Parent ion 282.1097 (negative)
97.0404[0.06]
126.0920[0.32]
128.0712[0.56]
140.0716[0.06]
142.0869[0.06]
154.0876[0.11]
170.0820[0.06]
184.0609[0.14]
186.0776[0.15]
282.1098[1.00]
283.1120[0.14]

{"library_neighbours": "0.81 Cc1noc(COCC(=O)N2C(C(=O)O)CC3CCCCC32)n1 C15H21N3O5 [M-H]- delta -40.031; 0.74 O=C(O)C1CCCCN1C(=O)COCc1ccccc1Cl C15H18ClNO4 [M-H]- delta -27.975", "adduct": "[M-H]-", "neutral_mass": "283.1168", "candidate_formulas": "C8H13F4N7 (+0.4 ppm), C12H17N3O5 (+0.6 ppm), C13H21N3S2 (-2.5 ppm), C7H18ClN7O3 (+3.6 ppm); 23 CHNOPSFCl formulas within 10 ppm", "formula": "C12H17N3O5", "precursor_ion": "C12H16N3O5-", "fragments": "186.0776 C8H12NO4-; 128.0712 C6H10NO2-; 126.0920 C7H12NO-", "smiles": "Cc1noc(COCC(=O)N2CCCC(C(=O)O)C2)n1", "instrument": "Bruker timsTOF Pro 2", "collision_energy": "20 eV", "ccs": "190.0"}
